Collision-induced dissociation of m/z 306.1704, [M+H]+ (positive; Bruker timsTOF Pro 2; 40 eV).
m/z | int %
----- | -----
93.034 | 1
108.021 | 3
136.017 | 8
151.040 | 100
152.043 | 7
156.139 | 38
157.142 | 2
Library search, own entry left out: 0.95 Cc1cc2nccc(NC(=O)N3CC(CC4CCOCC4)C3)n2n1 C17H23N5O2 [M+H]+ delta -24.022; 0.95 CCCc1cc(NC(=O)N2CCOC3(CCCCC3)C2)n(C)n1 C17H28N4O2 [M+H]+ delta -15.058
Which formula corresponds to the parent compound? C17H23NO4
Parent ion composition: C17H24NO4+
Candidate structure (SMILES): COc1cccc(O)c1C(=O)N1CCC(C2CCOC2)CC1
